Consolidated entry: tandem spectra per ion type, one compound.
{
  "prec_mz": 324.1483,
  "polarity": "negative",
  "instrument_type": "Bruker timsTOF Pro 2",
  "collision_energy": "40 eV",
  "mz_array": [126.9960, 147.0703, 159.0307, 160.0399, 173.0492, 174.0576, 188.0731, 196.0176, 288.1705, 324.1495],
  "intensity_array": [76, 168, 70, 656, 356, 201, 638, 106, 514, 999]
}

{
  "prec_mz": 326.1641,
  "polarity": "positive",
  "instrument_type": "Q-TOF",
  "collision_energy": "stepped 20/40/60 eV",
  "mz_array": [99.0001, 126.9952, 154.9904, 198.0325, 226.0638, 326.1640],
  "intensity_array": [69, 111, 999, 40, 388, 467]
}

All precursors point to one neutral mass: 325.1556 from 324.1483 as [M-H]-; 325.1568 from 326.1641 as [M+H]+.
Neutral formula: C16H24ClN3O2. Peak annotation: from the [M+H]+ precursor, 226.0638 C11H13ClNO2+, 198.0325 C9H9ClNO2+, 154.9904 C7H4ClO2+, 126.9952 C6H4ClO+, 99.0001 C5H4Cl+. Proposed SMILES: CC(CCN1CCN(C)CC1)NC(=O)c1cc(O)ccc1Cl.
